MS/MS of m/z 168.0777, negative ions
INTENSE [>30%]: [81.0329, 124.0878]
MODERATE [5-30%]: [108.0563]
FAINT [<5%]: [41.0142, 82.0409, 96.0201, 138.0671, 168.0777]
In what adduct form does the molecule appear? [M-H]-. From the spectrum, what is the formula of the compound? C7H11N3O2. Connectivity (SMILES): CC(C)C(C(=O)O)c1ncn[nH]1. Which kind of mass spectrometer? Orbitrap ID-X, MSn scans merged into one pseudo-MS2. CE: NCE 15/20/40/60 merged.
